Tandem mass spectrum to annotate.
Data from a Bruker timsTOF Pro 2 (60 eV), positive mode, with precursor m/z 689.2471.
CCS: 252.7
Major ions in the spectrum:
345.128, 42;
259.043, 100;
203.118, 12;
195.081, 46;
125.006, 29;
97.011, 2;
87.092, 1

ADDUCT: [2M+H]+
NEUTRAL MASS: 344.1195
PRECURSOR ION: C36H41N4O6S2+
FORMULA: C18H20N2O3S
SMILES: NC1CCN(C(=O)c2ccccc2CS(=O)(=O)c2ccccc2)C1
NAME: 1-{2-[(benzenesulfonyl)methyl]benzoyl}pyrrolidin-3-amine
